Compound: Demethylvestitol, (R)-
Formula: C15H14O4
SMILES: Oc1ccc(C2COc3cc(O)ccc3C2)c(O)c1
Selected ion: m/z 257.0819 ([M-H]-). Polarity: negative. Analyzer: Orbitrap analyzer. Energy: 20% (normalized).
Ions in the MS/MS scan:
257.081[100]
239.071[5]
215.071[3]
213.091[3]
147.045[20]
135.045[46]
121.029[19]
109.029[18]
